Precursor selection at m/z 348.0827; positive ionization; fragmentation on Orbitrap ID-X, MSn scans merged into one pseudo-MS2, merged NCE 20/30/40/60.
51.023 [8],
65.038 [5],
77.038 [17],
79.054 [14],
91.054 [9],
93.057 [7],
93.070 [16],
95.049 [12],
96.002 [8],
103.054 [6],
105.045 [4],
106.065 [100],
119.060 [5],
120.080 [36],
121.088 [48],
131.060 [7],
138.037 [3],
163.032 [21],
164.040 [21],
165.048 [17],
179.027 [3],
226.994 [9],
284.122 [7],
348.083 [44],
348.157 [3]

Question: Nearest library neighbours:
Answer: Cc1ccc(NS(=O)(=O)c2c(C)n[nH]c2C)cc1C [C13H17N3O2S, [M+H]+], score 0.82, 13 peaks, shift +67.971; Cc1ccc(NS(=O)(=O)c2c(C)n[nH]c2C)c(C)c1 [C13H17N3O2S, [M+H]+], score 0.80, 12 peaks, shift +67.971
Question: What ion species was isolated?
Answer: [M+H]+
Question: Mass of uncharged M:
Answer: 347.0762
Question: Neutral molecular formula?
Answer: C16H17N3O2S2
Question: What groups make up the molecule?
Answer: aniline nitrogen, sulfonamide, benzene ring, thiophene, pyrazole
Question: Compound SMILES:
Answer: CCc1ccc(NS(=O)(=O)c2cc(-c3ccn[nH]3)sc2C)cc1
